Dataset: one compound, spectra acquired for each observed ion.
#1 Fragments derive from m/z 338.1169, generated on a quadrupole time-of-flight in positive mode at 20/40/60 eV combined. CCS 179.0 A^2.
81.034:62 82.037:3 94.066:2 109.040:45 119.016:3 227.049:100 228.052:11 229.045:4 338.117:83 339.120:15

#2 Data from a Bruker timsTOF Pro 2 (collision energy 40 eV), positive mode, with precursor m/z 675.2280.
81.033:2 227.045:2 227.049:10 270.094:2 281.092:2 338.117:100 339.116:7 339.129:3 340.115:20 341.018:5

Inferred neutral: 337.1096 from 338.1169 as [M+H]+; 337.1104 from 675.2280 as [2M+H]+
{"formula": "C15H19N3O4S", "fragments": "from the [2M+H]+ precursor, 338.117 C15H20N3O4S+", "smiles": "Cc1c(C(=O)N(C)Cc2ccoc2)cnn1C1CCS(=O)(=O)C1"}
